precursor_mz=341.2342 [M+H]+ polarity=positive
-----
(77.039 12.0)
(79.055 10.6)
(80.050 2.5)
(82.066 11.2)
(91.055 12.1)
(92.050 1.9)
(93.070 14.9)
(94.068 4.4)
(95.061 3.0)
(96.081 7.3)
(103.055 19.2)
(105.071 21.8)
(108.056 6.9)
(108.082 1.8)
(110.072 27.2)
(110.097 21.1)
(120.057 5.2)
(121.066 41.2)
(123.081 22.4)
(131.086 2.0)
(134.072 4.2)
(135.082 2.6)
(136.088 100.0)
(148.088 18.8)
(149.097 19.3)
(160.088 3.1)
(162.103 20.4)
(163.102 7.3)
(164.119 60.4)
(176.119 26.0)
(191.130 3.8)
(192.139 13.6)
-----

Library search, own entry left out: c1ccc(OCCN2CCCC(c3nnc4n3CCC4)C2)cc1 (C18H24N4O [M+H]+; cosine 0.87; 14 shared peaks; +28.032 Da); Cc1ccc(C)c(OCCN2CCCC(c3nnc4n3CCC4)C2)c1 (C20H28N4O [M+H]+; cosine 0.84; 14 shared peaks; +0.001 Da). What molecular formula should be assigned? C20H28N4O. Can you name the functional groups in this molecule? tertiary amine; benzene ring; piperidine. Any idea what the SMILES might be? CCc1cccc(OCCN2CCCC(c3nnc4n3CCC4)C2)c1. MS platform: Bruker timsTOF Pro 2. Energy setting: 60 eV. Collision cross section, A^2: 187.5.
